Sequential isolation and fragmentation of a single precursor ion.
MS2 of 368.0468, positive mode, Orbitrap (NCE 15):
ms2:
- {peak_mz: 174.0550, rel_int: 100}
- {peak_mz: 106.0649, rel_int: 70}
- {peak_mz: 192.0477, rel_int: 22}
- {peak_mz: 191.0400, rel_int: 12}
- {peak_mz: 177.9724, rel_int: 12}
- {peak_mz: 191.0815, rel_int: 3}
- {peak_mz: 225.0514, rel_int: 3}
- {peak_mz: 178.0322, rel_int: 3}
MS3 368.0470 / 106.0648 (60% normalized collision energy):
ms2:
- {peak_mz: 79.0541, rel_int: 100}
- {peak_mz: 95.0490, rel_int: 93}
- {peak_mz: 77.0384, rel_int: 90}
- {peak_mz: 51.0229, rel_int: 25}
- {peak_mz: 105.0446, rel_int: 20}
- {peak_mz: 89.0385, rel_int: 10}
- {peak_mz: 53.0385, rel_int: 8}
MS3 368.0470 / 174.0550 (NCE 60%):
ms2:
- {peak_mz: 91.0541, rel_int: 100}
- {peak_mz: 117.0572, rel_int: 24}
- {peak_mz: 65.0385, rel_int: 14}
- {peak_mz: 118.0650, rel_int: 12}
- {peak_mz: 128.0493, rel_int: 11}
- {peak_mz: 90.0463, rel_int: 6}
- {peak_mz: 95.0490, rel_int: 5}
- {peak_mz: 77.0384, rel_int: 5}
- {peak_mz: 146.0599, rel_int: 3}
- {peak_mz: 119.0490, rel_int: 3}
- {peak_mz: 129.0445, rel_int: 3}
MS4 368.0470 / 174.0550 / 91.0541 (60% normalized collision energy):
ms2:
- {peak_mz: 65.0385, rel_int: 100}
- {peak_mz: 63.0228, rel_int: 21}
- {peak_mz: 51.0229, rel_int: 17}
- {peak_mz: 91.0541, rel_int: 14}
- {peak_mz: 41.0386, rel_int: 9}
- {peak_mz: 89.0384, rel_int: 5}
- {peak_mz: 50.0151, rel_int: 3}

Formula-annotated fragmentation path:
C15H15ClN3O4S+, minus C8H7ClN2O4S gives C7H8N+
C15H15ClN3O4S+, minus C5H7ClN2O2S gives C10H8NO2+, minus C3HNO2 gives C7H7+
What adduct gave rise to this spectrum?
[M+H]+
Proposed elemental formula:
C15H14ClN3O4S
Class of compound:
Amino acids, peptides, and analogues
Structure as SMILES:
NC(C(=O)NC1C(=O)N2C(C(=O)O)=C(Cl)CSC12)c1ccccc1
What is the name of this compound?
cefaclor
